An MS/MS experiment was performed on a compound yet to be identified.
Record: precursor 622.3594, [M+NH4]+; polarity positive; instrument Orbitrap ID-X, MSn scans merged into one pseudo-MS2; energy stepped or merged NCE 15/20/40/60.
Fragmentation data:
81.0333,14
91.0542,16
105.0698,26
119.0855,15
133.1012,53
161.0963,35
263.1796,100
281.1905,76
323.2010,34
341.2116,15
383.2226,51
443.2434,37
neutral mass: 604.3247
precursor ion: C33H52NO10+
formula: C33H48O10
class: Diterpenoids
np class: Terpenoids; Diterpenoids; Taxane diterpenoids
groups: ester
smiles: C=C1C(OC(C)=O)CCC2(C)C(OC(C)=O)C(OC(C)=O)C3=C(C)CC(OC(=O)C(C)CC)C(C(OC(C)=O)C12)C3(C)C
